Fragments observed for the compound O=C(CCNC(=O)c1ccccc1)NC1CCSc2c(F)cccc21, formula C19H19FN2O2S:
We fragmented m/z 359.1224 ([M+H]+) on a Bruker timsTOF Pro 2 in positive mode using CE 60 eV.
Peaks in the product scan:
77.039 : 19 [C6H5+], 103.054 : 4 [C8H7+], 105.034 : 52 [C7H5O+], 123.061 : 11 [C8H8F+], 133.045 : 29 [C9H6F+], 134.053 : 100 [C9H7F+], 147.027 : 4 [C9H7S+], 152.010 : 23 [C8H5FS+], 165.018 : 3 [C9H6FS+], 167.033 : 14 [C9H8FS+]
